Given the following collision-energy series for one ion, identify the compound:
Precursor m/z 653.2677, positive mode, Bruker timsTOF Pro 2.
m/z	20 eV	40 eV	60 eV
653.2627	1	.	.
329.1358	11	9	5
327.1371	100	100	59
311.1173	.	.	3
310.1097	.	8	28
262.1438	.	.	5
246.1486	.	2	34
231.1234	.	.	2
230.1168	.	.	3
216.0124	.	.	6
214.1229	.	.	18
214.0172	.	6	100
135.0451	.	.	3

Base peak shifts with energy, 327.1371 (C15H23N2O4S+) first, then 214.0172 (C8H8NO4S+) at the top of the ramp.
Q: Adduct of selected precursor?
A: [2M+H]+
Q: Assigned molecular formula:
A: C15H22N2O4S
Q: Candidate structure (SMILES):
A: COc1ccc(S(N)(=O)=O)cc1C(=O)N1CC(C)CC(C)C1
